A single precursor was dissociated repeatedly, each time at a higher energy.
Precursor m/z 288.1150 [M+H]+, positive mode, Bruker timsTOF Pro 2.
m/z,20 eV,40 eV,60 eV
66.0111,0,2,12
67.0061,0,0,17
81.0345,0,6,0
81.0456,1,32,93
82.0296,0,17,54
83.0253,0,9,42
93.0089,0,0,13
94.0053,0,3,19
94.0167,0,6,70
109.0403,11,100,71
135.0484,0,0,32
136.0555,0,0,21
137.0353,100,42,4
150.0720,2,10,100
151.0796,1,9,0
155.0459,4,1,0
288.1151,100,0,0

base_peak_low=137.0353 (C6H5N2O2+); base_peak_high=150.0720 (C9H9FN+)
Fragments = 150.0720 C9H9FN+, 137.0353 C6H5N2O2+, 136.0555 C8H7FN+, 135.0484 C8H6FN+, 94.0167 C4H2N2O+
Formula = C15H14FN3O2
Name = 6-fluoro-1-(6-methoxypyridazine-3-carbonyl)-1,2,3,4-tetrahydroquinoline
Smiles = COc1ccc(C(=O)N2CCCc3cc(F)ccc32)nn1
